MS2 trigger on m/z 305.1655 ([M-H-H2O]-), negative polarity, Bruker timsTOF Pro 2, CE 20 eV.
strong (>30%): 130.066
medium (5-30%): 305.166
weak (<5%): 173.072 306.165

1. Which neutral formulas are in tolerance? C20H24N2O2 (-1.3 ppm), C8H21F5N8 (+7.4 ppm), C15H30ClFN2S (+9.6 ppm); 27 CHNOPSFCl formulas within 10 ppm
2. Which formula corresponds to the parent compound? C20H24N2O2
3. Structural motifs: alcohol; urea; benzene ring
4. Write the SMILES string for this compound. Cc1cc(C)cc(CCNC(=O)NC2c3ccccc3CC2O)c1
